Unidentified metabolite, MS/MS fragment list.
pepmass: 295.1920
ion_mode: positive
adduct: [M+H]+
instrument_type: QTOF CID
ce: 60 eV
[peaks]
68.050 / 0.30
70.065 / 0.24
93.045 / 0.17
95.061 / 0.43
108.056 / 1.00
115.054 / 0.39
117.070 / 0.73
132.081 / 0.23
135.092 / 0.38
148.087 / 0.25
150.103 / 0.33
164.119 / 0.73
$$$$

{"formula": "C18H22N4", "groups": "secondary amine; aniline nitrogen; benzene ring; pyrrolidine; pyrimidine", "smiles": "c1ccc2c(c1)CCC2NCc1cnc(N2CCCC2)nc1", "name": "N-{[2-(pyrrolidin-1-yl)pyrimidin-5-yl]methyl}-2,3-dihydro-1H-inden-1-amine"}
